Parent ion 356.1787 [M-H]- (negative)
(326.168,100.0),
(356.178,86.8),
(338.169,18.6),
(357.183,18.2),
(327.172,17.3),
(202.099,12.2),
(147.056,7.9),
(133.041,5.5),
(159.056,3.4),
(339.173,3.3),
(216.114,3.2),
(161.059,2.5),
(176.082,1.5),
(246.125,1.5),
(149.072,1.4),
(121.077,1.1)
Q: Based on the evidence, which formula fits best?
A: C20H24FN3O2
Q: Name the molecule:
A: 4-{3-[(4-fluorophenyl)methyl]pyrrolidine-1-carbonyl}-3-(oxan-4-yl)-1H-pyrazole
Q: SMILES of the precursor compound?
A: O=C(c1c[nH]nc1C1CCOCC1)N1CCC(Cc2ccc(F)cc2)C1
Q: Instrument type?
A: Bruker timsTOF Pro 2
Q: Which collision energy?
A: 40 eV
Q: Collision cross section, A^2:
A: 188.7
